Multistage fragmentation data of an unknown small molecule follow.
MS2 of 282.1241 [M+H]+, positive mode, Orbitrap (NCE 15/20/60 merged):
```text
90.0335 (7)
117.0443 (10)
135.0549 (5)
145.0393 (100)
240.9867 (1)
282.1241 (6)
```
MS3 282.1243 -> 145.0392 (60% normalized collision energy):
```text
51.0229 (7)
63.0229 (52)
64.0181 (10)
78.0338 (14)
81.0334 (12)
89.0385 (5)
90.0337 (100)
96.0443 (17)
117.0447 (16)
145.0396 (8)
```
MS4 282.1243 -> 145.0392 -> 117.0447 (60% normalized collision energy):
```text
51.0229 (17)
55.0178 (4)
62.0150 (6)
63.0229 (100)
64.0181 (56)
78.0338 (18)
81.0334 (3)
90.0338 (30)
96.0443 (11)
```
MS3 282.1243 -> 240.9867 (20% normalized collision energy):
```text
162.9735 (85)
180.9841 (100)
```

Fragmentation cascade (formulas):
C16H16N3O2+ -(C8H11NO)-> C8H5N2O+ -(CO)-> C7H5N2+
Which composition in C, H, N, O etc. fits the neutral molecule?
C16H15N3O2
Give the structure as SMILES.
COc1cc(C)ccc1NC(=O)c1cnn2ccccc12
